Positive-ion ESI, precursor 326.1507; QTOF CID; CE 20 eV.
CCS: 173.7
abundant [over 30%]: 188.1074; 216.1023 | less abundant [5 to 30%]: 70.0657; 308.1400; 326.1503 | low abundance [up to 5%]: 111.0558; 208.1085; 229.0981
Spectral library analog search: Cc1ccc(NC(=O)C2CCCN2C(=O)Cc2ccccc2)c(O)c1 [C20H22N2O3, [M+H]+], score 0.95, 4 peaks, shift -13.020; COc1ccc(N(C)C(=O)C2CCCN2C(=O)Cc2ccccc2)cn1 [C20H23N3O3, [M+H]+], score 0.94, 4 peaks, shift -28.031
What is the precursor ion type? [M+H]+
Provide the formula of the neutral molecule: C18H19N3O3
Formula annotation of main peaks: 308.1400 C18H18N3O2+, 216.1023 C13H14NO2+, 188.1074 C12H14NO+, 111.0558 C5H7N2O+, 70.0657 C4H8N+
Diagnostic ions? 70.0657 = pyrrolinium (proline/pyrrolidine immonium)
Structure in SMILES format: O=C(Nc1ncccc1O)C1CCCN1C(=O)Cc1ccccc1
